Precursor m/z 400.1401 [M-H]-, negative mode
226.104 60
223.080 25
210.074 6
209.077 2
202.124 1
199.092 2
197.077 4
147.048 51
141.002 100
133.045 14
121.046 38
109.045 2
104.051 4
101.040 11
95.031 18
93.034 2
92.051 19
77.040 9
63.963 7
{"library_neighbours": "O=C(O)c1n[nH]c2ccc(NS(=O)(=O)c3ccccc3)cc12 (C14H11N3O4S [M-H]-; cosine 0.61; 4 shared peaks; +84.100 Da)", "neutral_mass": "401.1461", "formula": "C22H24FNO3S", "precursor_ion": "C22H23FNO3S-", "fragments": "226.104 C15H13FN-, 147.048 C6H11O2S-, 141.002 C6H5O2S-", "smiles": "O=C(NC1CC1c1cccc(F)c1)C1(S(=O)(=O)c2ccccc2)CCCCC1", "instrument": "Bruker timsTOF Pro 2", "collision_energy": "40 eV", "ccs": "192.2"}
